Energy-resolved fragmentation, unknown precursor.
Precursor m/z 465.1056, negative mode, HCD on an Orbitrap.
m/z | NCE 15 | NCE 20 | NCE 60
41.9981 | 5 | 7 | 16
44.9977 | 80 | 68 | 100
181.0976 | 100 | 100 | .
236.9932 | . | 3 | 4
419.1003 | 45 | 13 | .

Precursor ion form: [M+HCOO]-. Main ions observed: 419.1003 C21H21ClFN2O2S-; 181.0976 C9H13N2O2-; 41.9981 CNO-. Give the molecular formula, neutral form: C21H22ClFN2O2S. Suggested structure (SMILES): CC(=O)NC1CCC(NC(=O)c2c(F)cccc2Sc2ccc(Cl)cc2)CC1.
